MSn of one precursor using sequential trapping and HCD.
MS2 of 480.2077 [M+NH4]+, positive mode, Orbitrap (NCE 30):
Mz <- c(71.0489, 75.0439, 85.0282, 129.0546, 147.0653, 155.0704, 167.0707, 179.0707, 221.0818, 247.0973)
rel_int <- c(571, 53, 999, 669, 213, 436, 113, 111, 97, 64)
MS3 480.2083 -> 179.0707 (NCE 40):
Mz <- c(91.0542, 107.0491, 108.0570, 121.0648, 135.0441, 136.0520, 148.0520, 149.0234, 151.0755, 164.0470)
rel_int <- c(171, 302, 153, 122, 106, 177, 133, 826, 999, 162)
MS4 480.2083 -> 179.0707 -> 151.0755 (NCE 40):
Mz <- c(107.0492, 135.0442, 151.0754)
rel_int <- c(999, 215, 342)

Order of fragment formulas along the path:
C20H34NO12+ -(C10H23NO9)-> C10H11O3+ -(CO)-> C9H11O2+
1. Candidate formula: C20H30O12
2. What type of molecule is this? Carbohydrates and carbohydrate conjugates
3. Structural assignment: COc1ccc(OC2OC(COC3OC(C)C(O)C(O)C3O)C(O)C(O)C2O)cc1OC
